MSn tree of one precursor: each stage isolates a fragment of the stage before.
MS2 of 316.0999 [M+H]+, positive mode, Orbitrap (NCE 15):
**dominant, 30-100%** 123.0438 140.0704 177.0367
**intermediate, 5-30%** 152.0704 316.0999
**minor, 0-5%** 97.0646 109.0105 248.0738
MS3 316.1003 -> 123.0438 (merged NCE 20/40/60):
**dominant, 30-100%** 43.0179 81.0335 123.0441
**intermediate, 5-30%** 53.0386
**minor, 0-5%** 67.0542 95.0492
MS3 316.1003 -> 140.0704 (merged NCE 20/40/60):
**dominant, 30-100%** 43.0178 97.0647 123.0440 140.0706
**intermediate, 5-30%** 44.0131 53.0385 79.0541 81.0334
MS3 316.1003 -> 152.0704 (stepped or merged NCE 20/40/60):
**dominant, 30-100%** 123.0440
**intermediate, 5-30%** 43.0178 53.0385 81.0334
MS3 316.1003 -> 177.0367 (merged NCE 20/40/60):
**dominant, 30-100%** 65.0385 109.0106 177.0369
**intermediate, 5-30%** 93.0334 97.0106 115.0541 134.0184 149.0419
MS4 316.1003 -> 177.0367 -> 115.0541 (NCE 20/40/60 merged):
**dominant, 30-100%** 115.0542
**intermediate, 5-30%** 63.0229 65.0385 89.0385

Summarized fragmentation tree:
C17H18NO3S+ -(C10H11NOS)-> C7H7O2+
C17H18NO3S+ -(C10H8OS)-> C7H10NO2+
C17H18NO3S+ -(C9H8OS)-> C8H10NO2+
C17H18NO3S+ -(C7H9NO2)-> C10H9OS+ -(CH2OS)-> C9H7+
Q: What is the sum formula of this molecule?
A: C17H17NO3S
Q: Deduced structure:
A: Cc1cc(C(=O)NCC(c2ccsc2)c2ccco2)c(C)o1
